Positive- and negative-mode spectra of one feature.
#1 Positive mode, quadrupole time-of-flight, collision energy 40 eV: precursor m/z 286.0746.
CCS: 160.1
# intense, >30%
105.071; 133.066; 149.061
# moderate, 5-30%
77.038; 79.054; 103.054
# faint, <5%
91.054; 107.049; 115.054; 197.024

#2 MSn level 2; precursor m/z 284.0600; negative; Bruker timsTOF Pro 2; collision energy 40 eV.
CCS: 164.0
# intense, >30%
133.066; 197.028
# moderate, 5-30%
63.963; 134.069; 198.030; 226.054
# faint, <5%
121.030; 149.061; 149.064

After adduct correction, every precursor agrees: 285.0673 from 286.0746 as [M+H]+, 285.0673 from 284.0600 as [M-H]-.
formula: C12H15NO5S
fragments: from the [M-H]- precursor, 226.054 C10H12NO3S-, 197.028 C9H9O3S-, 133.066 C9H9O-, 63.963 O2S-
smiles: O=S(=O)(c1ccc2c(c1)CC(C)O2)N(C)CC(=O)O
name: 2-(N-methyl-2-methyl-2,3-dihydro-1-benzofuran-5-sulfonamido)acetic acid
